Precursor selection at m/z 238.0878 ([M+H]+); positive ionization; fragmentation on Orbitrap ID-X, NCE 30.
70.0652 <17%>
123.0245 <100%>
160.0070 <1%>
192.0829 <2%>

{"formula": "C12H12FNO3", "precursor_ion": "C12H13FNO3+", "fragments": "123.0245 C7H4FO+; 70.0652 C4H8N+", "diagnostic_ions": "70.0652 = pyrrolinium (proline/pyrrolidine immonium)", "rdbe": "7", "smiles": "O=C(O)C1CCCN1C(=O)c1ccc(F)cc1"}
